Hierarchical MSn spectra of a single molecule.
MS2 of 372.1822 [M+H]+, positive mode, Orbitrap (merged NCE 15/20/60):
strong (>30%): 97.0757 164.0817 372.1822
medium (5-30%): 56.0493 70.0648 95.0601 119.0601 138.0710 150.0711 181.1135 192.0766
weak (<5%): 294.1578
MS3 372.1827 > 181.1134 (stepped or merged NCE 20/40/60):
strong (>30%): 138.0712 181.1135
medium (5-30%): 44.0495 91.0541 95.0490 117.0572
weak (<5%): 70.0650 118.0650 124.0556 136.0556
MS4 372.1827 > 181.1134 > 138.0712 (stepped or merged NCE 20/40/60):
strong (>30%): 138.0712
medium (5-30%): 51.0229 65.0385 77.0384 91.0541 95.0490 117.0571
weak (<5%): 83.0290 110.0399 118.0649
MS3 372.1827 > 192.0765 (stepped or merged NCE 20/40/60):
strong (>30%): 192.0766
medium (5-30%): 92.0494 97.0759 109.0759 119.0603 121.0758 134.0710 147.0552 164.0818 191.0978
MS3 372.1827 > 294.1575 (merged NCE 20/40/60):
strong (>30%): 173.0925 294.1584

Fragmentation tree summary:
C19H23FN5O2+ -(C9H9N3O2)-> C10H14FN2+ -(C2H5N)-> C8H9FN+
C19H23FN5O2+ -(C10H13FN2)-> C9H10N3O2+
{"formula": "C19H22FN5O2", "smiles": "O=C1NCCCc2nn(CC(=O)N3CCN(c4ccccc4F)CC3)cc21", "name": "2-{2-[4-(2-fluorophenyl)piperazin-1-yl]-2-oxoethyl}-2H,4H,5H,6H,7H,8H-pyrazolo[4,3-c]azepin-4-one"}
